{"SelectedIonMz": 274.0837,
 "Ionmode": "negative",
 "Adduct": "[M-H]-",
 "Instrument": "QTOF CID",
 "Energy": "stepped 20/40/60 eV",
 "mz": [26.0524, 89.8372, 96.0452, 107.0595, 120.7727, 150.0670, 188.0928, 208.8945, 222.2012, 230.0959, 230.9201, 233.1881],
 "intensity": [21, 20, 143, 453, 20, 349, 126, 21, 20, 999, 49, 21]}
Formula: C13H13N3O4
Smiles: O=C(NCc1ccc(C(=O)O)o1)c1cc(C2CC2)[nH]n1
